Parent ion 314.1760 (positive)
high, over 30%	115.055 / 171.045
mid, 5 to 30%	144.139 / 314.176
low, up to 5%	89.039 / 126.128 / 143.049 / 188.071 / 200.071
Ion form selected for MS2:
[M+H]+
Molecular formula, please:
C19H23NO3
Detected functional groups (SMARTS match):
amide, phenol, benzene ring
Which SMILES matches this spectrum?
CC1CC(CCNC(=O)c2cc3ccccc3cc2O)CCO1
MS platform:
Bruker timsTOF Pro 2
Which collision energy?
20/40/60 eV combined
Collision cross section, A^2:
180.1
